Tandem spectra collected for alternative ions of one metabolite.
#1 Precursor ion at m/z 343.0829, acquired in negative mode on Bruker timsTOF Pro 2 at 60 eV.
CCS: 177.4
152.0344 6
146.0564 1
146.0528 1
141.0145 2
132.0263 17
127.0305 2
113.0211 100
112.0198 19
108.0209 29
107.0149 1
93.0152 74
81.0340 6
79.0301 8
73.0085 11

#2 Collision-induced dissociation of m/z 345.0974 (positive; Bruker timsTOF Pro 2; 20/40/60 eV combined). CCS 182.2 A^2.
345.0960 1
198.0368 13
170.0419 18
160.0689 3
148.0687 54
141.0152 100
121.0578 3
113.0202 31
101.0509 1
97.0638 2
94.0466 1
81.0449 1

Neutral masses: 344.0902 from 343.0829 as [M-H]-; 344.0901 from 345.0974 as [M+H]+.
What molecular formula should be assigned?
C14H12F4N4O2
Main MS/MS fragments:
from the [M-H]- precursor, 113.0211 C6H3F2-, 79.0301 C4H3N2-, 73.0085 C6H-
What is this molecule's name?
N-[1-(2,2-difluoroethyl)-1H-pyrazol-4-yl]-2-[(3,4-difluorophenyl)formamido]acetamide
Structure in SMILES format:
O=C(CNC(=O)c1ccc(F)c(F)c1)Nc1cnn(CC(F)F)c1
